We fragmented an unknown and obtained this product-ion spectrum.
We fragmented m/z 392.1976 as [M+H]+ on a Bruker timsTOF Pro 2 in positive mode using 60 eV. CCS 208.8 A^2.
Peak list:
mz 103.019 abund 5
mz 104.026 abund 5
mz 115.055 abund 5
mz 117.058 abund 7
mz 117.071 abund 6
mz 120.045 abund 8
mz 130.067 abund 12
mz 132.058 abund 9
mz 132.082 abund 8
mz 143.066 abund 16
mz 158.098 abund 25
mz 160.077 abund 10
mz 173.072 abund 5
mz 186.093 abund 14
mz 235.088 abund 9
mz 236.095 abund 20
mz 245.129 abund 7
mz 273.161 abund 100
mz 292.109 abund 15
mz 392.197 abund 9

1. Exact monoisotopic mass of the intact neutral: 391.1896
2. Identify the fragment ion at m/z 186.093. C12H12NO+
3. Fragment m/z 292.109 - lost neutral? C6H12O
4. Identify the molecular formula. C23H25N3O3
5. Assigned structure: N1(C(=O)c2ccc(-n3c(C)nc4ccccc4c3=O)cc2)CCC(OCC)CC1
